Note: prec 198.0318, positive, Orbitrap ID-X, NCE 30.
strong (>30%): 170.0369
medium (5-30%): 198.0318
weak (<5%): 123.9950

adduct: [M+H]+
neutral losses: CO (carbon monoxide) to 170.0369
formula: C9H8ClNO2
name: 5-chloro-4-cyclopropylpyridine-2-carboxylic acid
smiles: O=C(O)c1cc(C2CC2)c(Cl)cn1
